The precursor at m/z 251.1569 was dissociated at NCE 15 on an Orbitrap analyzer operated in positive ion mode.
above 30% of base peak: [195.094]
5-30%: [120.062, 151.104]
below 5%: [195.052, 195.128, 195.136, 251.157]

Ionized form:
[M+H]+
What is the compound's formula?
C11H20F2N2O2
Major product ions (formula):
195.094 C7H13F2N2O2+, 151.104 C6H13F2N2+, 120.062 C5H8F2N+
Structure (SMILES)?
FC1(F)CC(CNC)N(C(=O)OC(C)(C)C)C1
